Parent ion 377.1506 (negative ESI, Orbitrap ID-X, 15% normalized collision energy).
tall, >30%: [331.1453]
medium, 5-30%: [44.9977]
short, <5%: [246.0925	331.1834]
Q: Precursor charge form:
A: [M+HCOO]-
Q: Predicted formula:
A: C18H21FN2O3
Q: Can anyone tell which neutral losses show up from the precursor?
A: CH2O2 (formic acid from the adduct) to 331.1453
Q: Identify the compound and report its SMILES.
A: Cc1cc(=O)c(OCc2ccccc2F)cn1CC(=O)NC(C)C
